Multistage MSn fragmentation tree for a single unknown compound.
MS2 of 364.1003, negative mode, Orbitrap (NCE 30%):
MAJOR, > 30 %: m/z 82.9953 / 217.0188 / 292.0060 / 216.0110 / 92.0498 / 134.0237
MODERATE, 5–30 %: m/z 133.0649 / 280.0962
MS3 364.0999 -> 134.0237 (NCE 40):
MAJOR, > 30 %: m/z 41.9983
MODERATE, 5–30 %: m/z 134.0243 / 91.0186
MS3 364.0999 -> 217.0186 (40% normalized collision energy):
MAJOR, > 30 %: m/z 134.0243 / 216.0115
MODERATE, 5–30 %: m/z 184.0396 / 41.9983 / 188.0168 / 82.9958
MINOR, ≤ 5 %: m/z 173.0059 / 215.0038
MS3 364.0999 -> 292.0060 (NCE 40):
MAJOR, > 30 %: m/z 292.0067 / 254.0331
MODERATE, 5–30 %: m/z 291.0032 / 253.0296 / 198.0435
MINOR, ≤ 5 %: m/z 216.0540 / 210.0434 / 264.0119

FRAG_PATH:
C21H18NO3S- -(C14H14OS)-> C7H4NO2-
C21H18NO3S- -(C10H11O)-> C11H7NO2S-
Question: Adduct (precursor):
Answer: [M-H]-
Question: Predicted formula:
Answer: C21H19NO3S
Question: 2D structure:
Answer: Cc1ccc(C(=O)COc2cccc(NC(=O)c3cccs3)c2)cc1C
Question: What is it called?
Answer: N-[3-[2-(3,4-dimethylphenyl)-2-oxoethoxy]phenyl]thiophene-2-carboxamide
